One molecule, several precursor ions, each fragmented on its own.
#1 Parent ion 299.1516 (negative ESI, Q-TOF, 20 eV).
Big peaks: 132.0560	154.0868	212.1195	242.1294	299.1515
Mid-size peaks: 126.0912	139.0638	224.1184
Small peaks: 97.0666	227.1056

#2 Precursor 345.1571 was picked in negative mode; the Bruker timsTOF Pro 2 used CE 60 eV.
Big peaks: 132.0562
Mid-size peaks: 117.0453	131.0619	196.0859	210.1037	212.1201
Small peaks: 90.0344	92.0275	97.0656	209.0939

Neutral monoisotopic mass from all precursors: 300.1589 from 299.1516 as [M-H]-, 300.1589 from 345.1571 as [M+HCOO]-.
Formula: C16H20N4O2
Fragments: from the [M-H]- precursor, 242.1294 C14H16N3O-, 224.1184 C14H14N3-, 212.1195 C13H14N3-, 154.0868 C8H12NO2-, 132.0560 C7H6N3-
Smiles: CNC(=O)C12CCOCC1CN(c1cc(C)ncc1C#N)C2
Name: 2-(5-cyano-2-methylpyridin-4-yl)-N-methyl-octahydropyrano[3,4-c]pyrrole-7a-carboxamide
